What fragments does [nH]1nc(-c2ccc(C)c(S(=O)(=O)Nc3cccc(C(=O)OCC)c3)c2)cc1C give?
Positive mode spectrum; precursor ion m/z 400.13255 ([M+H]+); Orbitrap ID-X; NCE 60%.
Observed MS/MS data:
171.09209		100
172.09992		95
119.03670		72
247.11110		71
219.10474		54
206.08446		43
218.09714		39
91.04163		33
204.08185		26
180.08128		24
130.06531		19
262.13446		18
220.10025		16
181.08911		16
194.09688		15
144.08102		13
